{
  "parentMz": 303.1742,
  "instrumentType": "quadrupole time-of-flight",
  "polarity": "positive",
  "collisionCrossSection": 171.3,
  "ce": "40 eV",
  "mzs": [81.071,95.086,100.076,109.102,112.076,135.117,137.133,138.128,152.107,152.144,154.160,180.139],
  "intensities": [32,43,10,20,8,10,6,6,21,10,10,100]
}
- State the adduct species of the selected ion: [M+H]+
- Molecular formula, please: C14H26N2O3S
- Identify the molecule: N-(2-methanesulfonylethyl)-3-azaspiro[5.5]undecane-3-carboxamide
- SMILES: CS(=O)(=O)CCNC(=O)N1CCC2(CCCCC2)CC1
